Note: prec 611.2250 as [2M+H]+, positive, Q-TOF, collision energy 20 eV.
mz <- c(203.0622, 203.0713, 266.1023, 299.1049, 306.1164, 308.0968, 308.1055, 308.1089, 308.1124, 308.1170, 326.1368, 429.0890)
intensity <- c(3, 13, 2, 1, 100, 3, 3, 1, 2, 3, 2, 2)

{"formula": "C16H19NO3S", "precursor_ion": "C32H39N2O6S2+", "fragments": "306.1164 C16H20NO3S+; 203.0713 C12H11O3+", "rdbe": "8", "smiles": "C1(C(=O)N2CCSCC2)=Cc2cc(OCC)ccc2OC1"}
